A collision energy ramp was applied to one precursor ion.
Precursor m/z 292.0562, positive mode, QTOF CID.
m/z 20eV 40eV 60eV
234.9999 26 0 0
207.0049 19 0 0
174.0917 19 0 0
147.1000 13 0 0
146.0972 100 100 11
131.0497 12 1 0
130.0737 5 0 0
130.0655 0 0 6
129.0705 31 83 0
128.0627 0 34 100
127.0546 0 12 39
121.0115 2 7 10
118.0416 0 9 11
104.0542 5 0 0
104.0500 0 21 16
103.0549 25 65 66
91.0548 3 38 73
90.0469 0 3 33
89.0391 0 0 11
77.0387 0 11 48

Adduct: [M+H]+
Formula: C13H13N3OS2
Smiles: O=C(NC1CC1)C(Sc1nncs1)c1ccccc1
